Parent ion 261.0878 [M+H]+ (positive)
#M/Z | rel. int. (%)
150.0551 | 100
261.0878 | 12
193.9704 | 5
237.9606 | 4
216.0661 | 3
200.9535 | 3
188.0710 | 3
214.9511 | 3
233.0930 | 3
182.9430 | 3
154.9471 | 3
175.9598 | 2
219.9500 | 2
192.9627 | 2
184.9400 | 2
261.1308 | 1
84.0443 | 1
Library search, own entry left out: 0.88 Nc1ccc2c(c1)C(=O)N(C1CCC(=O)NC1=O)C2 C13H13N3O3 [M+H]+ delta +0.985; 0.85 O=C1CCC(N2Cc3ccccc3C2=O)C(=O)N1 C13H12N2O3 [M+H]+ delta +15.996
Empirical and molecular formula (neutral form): C13H12N2O4
Give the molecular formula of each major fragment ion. 233.0930 C12H13N2O3+, 216.0661 C12H10NO3+, 188.0710 C11H10NO2+, 150.0551 C8H8NO2+
What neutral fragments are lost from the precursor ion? CO (carbon monoxide) to 233.0930; CH3NO (formamide (or NH3 + CO)) to 216.0661
How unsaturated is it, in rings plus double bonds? 9
Structure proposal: O=C1CCC(N2Cc3cc(O)ccc3C2=O)C(=O)N1
MS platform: Orbitrap ID-X
Energy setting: NCE 15%
